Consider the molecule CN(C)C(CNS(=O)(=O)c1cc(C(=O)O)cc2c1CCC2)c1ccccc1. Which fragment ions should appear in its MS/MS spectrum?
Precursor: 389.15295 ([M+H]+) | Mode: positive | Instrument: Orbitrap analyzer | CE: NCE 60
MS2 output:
intense | 115.05425, 117.06989, 179.07048
moderate | 91.05418, 46.06516, 133.06489, 118.06512, 105.06985, 119.07297, 143.04921, 161.05986, 189.06610
faint | 116.06207
